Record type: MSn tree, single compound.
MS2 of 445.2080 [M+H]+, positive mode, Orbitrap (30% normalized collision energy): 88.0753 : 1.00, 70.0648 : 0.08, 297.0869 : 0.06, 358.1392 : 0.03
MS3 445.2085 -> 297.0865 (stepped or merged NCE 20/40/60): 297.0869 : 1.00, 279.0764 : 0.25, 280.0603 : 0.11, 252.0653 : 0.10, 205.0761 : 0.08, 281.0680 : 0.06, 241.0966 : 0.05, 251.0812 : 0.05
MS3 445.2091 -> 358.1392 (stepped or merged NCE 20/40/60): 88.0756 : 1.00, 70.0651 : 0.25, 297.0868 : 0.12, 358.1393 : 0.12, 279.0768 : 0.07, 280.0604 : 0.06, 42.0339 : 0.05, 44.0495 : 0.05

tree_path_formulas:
C22H29N4O6+ -(C6H16N2O2)-> C16H13N2O4+
C22H29N4O6+ -(C4H9NO)-> C18H20N3O5+
Best-fit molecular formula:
C22H28N4O6
Into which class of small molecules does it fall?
Benzenoids > Anthracenes > Anthraquinones
Structural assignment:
OCCNCCNc1ccc(NCCNCCO)c2c1C(=O)c1c(O)ccc(O)c1C2=O
What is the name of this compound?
mitoxantrone
